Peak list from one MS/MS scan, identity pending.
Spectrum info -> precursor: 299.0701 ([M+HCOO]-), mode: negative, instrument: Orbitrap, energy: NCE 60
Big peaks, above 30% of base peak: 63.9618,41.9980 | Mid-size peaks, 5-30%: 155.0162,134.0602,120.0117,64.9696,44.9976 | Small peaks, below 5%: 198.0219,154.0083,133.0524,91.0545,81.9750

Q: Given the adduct [M+HCOO]-, what is the neutral mass? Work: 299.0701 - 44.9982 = 254.0719 Da.
We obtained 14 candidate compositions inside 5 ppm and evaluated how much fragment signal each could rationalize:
C6H15ClN6OS +0.9 ppm, 87%
C12H7FN6 +1.1 ppm, 68%
C9H16F2N2S2 -1.6 ppm, 87%
C11H14N2O3S -2.4 ppm, 100%
C9H8F2N6O -3.4 ppm, 76%
Alternative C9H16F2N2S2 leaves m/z 133.0524 unexplained; C11H14N2O3S annotates it as C8H7NO-.
With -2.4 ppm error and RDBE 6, C11H14N2O3S fits the fragments better than the alternatives.
So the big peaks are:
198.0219 C8H8NO3S-, loss of C4H7NO2
155.0162 C7H7O2S-, loss of C5H8N2O3
134.0602 C8H8NO-, loss of C4H7NO4S
120.0117 C3H6NO2S-, loss of C9H9NO3
64.9696 HO2S-, loss of C12H14N2O3
63.9618 O2S-, loss of C12H15N2O3
41.9980 CNO-, loss of C11H15NO4S; cyanate
Substructures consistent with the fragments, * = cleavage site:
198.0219 *S(=O)(=O)c1ccc(C)c(C(N)=O)c1
155.0162 *c1cc(S(*)(=O)=O)ccc1C
134.0602 *c1ccc(C)c(C(N)=O)c1
120.0117 *S(=O)(=O)NC1CC1
Best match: c1(C(N)=O)cc(S(=O)(=O)NC2CC2)ccc1C [C11H14N2O3S]
